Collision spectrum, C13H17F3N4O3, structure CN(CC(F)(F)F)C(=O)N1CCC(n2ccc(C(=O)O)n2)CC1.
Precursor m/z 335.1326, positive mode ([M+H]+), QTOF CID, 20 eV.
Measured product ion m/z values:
strong (>30%): 222.0883
medium (5-30%): 204.0774 223.0968
weak (<5%): 110.0604 169.0588 335.1345
CCS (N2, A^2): 163.5
